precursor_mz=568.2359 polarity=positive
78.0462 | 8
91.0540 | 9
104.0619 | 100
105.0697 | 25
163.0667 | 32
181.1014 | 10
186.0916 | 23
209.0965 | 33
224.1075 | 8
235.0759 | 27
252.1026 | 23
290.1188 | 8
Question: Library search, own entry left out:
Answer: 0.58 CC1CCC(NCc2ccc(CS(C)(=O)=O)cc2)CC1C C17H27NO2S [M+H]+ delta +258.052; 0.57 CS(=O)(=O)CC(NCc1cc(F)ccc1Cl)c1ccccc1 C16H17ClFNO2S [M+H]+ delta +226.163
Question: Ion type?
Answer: [M+H]+
Question: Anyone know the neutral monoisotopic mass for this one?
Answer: 567.2282
Question: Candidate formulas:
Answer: C32H30FN5O4 (+0.8 ppm), C24H31F6N5O4 (+1.1 ppm), C35H29F4N3 (-2.0 ppm), C22H37ClF2N7O4P (-2.6 ppm); 216 CHNOPSFCl formulas within 5 ppm
Question: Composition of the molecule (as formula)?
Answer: C32H30FN5O4
Question: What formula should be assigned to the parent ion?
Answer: C32H31FN5O4+
Question: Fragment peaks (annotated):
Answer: 235.0759 C16H11O2+, 209.0965 C15H13O+, 163.0667 C9H8FN2+
Question: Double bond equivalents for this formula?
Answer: 20
Question: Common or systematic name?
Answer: Mezigdomide
Question: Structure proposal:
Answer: N#Cc1ccc(N2CCN(Cc3ccc(COc4cccc5c4CN(C4CCC(=O)NC4=O)C5=O)cc3)CC2)c(F)c1
Question: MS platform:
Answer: Orbitrap ID-X
Question: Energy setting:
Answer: 60% (normalized)
